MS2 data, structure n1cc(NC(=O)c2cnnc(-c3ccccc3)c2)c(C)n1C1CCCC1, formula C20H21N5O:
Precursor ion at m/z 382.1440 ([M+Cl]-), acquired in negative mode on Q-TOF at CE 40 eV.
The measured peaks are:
```text
122.036	0.05 [C5H4N3O-]
127.056	0.56
155.061	1.00 [C10H7N2-]
190.101	0.02
346.167	0.49 [C20H20N5O-]
```
CCS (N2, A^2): 274.9
